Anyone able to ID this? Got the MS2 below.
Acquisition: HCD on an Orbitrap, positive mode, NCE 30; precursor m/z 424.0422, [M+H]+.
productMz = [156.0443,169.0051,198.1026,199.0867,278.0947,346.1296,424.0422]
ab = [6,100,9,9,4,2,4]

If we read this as [M+H]+, the neutral should be 424.0422 - 1.0073 = 423.0349 Da.
Elemental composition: C18H19BrClN3O2, 0.0 ppm, RDBE 10.
Taking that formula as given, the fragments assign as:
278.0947 C15H17ClNO2+, loss of C3H3BrN2
169.0051 C8H6ClO2+, loss of C10H14BrN3
Formula C18H19BrClN3O2 - structure c1(C(=O)N2C3CCC2CC(n2cc(Br)cn2)C3)cc(Cl)ccc1OC.
